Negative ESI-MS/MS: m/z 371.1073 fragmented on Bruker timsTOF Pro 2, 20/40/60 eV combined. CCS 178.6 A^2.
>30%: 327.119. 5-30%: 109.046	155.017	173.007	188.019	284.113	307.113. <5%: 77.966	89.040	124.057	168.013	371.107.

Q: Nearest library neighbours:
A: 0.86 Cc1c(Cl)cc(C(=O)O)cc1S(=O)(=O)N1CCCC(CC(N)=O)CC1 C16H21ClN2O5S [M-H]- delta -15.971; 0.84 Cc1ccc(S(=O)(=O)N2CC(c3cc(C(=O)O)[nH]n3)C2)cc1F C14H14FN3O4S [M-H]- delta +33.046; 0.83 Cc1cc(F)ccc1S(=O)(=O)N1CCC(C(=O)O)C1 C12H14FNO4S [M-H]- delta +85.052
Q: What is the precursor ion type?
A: [M-H]-
Q: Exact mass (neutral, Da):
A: 372.1155
Q: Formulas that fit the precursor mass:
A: C11H16N8O7 (+1.0 ppm), C16H21FN2O5S (-2.5 ppm), C18H23Cl2FN2O (-6.9 ppm), C15H16N8O2S (+7.7 ppm), C15H30ClO2PS2 (+8.7 ppm); 125 CHNOPSFCl formulas within 10 ppm
Q: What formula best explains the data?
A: C16H21FN2O5S
Q: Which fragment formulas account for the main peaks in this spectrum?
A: 327.119 C15H20FN2O3S-; 188.019 C7H7FNO2S-; 173.007 C7H6FO2S-; 155.017 C7H7O2S-; 109.046 C7H6F-
Q: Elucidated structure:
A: Cc1cc(C(=O)O)c(F)c(S(=O)(=O)N2CCCC(CC(N)=O)CC2)c1
